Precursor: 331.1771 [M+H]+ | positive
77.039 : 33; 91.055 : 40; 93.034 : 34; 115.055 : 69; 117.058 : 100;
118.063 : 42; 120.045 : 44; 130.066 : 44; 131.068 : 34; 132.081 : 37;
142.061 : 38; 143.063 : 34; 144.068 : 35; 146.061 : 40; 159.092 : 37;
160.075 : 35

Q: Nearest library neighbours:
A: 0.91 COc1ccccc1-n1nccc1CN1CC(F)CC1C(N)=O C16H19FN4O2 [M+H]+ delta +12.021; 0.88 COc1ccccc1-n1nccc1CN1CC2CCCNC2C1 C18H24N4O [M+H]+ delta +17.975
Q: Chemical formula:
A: C17H22N4O3
Q: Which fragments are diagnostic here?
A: 77.039 = phenyl
Q: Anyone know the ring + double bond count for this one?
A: 9
Q: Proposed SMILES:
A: c1cccc(OC)c1-n1nccc1CN1CC(OC)CC1C(N)=O
Q: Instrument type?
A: Bruker timsTOF Pro 2
Q: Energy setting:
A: 60 eV
Q: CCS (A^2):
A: 171.8
